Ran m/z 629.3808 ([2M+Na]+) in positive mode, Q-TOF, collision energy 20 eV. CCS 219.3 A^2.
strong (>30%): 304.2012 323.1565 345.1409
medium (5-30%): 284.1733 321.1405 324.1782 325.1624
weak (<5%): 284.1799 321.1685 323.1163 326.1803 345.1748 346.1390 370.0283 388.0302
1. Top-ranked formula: C17H25N3O2
2. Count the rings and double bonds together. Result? 7
3. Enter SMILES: O=C(CC1CCCCC1C)N1CCCC1c1ccc(O)nn1
